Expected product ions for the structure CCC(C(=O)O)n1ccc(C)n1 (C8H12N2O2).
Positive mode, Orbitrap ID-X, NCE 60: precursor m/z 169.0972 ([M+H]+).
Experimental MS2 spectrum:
41.0384(0.183)
42.0337(0.267)
43.0177(0.090)
45.0333(0.205)
55.0540(0.073)
56.0492(0.156)
67.0413(0.196)
80.0491(0.081)
83.0600(1.000)
95.0600(0.723)
113.0706(0.197)
123.0914(0.280)
